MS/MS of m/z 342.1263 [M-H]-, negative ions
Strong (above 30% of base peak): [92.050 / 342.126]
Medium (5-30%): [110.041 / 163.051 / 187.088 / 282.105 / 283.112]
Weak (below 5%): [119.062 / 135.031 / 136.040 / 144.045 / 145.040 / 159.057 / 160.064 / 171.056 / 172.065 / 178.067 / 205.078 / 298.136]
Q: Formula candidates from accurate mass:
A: C18H18FN3O3 (+1.0 ppm), C15H23Cl2N5 (+1.5 ppm), C16H15F2N7 (-6.2 ppm); 57 CHNOPSFCl formulas within 10 ppm
Q: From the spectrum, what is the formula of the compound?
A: C18H18FN3O3
Q: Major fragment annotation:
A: 187.088 C11H11N2O-; 110.041 C6H5FN-; 92.050 C6H6N-
Q: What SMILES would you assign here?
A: O=C(O)c1cccnc1CN(C)C1CCN(c2ccccc2F)C1=O
Q: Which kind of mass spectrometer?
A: Bruker timsTOF Pro 2
Q: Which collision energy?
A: 20/40/60 eV combined
Q: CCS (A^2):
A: 191.1
